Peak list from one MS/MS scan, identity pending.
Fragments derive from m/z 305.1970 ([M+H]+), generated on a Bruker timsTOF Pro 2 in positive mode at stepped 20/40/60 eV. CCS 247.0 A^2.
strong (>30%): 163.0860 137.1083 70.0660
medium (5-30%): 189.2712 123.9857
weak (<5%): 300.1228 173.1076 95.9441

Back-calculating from [M+H]+, 305.1970 - 1.0073 yields a neutral mass of 304.1897 Da.
Of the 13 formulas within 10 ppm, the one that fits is C16H24N4O2 (-0.7 ppm, RDBE 7).
Fragment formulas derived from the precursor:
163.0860 C9H11N2O+, loss of C7H14N2O
137.1083 C8H13N2+, loss of C8H12N2O2
70.0660 C4H8N+, loss of C12H17N3O2; pyrrolinium (proline/pyrrolidine immonium)
Fragment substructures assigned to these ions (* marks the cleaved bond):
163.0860 *C(=O)Nc1c(C)cc(C)nc1C
137.1083 *Nc1c(C)cc(C)nc1C
70.0660 *C1CCN(*)C1
Candidate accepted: CCC(=O)N1CCC(NC(=O)Nc2c(C)cc(C)nc2C)C1, C16H24N4O2.
